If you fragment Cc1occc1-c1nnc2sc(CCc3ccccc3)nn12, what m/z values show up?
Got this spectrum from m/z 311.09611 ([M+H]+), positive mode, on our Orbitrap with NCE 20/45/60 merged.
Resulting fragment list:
mass=79.05400;height=10,mass=91.05403;height=18,mass=95.04894;height=4,mass=103.05403;height=9,mass=105.06969;height=32,mass=108.04422;height=26,mass=115.05410;height=10,mass=128.04935;height=2,mass=130.06501;height=8,mass=146.05990;height=4,mass=180.02276;height=4,mass=220.04154;height=2,mass=311.09623;height=100
